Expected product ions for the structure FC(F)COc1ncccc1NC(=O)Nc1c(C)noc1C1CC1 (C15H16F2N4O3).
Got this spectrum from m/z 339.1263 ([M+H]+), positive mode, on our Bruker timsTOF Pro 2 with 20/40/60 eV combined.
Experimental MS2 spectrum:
**above 30% of base peak** 110.048 [C5H6N2O+] 136.027 137.035 [C6H5N2O2+] 139.087 201.048 [C8H7F2N2O2+] 339.127 [C15H17F2N4O3+]
**5-30%** 82.054 [C4H6N2+] 91.030 92.037 [C5H4N2+] 94.066 [C6H8N+] 98.060 112.076 119.025 [C6H3N2O+] 163.123 175.068 [C7H9F2N2O+] 181.041 271.101 [C11H13F2N4O2+]
**below 5%** 69.034 81.046 109.040 [C5H5N2O+]
CCS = 175.5
